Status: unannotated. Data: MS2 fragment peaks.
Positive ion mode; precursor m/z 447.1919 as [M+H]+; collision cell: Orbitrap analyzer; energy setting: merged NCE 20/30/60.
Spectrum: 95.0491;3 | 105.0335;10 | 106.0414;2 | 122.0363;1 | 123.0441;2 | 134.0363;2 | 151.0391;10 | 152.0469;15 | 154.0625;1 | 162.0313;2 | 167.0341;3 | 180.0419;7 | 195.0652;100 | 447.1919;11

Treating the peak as [M+H]+ leaves a neutral of 447.1919 - 1.0073 = 446.1846 Da.
5 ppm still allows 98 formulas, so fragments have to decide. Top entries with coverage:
C18H28ClFN6O4 +0.4 ppm, 100%
C17H28FN6O5P +0.8 ppm, 100%
C26H26N2O5 +1.0 ppm, 100%
C23H27FN2O6 -1.5 ppm, 100%
C16H24F2N8O5 +1.9 ppm, 100%
Fragment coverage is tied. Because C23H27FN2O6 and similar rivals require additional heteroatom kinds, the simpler C26H26N2O5 is chosen (+1.0 ppm; RDBE 15).
MS2 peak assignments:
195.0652 C10H11O4+, loss of C16H16N2O
180.0419 C9H8O4+, loss of C17H19N2O
152.0469 C8H8O3+, loss of C18H19N2O2
151.0391 C8H7O3+, loss of C18H20N2O2
105.0335 C7H5O+, loss of C19H22N2O4; benzoyl
Putative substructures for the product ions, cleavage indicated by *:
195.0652 *C(=O)c1ccc(OC)c(OC)c1OC
105.0335 *C(=O)c1ccccc1
Annotation: O=C(Nc1ccc2c(c1)CN(C(=O)c1ccccc1)CC2)c1ccc(OC)c(OC)c1OC, C26H26N2O5
